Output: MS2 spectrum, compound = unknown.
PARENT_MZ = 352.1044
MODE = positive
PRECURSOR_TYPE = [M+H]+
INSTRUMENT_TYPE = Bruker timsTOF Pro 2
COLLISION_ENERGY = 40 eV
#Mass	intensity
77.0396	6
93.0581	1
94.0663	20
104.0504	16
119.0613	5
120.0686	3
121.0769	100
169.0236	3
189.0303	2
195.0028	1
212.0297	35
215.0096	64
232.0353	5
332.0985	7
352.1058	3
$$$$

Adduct [M+H]+ -> M = 352.1044 - 1.0073 = 351.0971 Da
Of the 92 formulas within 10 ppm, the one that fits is C15H15F2N5OS (+1.7 ppm, RDBE 10).
What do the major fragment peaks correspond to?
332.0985 C15H15FN5OS+, loss of hydrogen fluoride (FH)
232.0353 C8H8F2N3OS+, loss of C7H8N2
215.0096 C8H5F2N2OS+, loss of C7H11N3
212.0297 C8H7FN3OS+, loss of C7H9FN2
Putative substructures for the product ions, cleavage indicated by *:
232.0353 *NC(=O)c1cc2c(C(F)F)nn(C)c2s1
215.0096 *C(=O)c1cc2c(C(F)F)nn(C)c2s1
Candidate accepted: Cn1nc(C(F)F)c2cc(C(=O)NC3CCc4[nH]cnc4C3)sc21, C15H15F2N5OS.
